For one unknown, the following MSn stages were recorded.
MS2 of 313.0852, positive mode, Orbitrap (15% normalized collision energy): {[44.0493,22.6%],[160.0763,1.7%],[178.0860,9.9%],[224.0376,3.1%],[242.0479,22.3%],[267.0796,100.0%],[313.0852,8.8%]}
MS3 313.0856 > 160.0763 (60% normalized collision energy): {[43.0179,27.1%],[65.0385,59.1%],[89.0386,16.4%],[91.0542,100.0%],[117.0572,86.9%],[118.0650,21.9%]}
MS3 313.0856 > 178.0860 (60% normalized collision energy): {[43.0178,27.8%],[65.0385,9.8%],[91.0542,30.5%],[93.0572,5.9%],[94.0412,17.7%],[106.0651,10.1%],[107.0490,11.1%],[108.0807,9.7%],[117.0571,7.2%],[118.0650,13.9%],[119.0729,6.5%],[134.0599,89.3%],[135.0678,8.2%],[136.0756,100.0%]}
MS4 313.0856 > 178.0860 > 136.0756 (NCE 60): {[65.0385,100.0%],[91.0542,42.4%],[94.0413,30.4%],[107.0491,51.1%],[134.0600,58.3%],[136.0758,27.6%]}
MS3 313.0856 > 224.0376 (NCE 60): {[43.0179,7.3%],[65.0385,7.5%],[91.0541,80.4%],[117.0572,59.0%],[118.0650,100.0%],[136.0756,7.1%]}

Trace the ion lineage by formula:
C13H17N2O5S+ -(C3H7NO4S)-> C10H10NO+
C13H17N2O5S+ -(C3H7NO2)-> C10H10NO3S+
1. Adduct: [M+H]+
2. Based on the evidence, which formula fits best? C13H16N2O5S
3. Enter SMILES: c12ccc(S(=O)(=O)N(C)CC(=O)O)cc1N(C(C)=O)CC2
